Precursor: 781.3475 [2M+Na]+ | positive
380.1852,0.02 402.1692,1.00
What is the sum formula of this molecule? C23H25NO4. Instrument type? Bruker timsTOF Pro 2. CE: 40 eV. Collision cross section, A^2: 273.2.
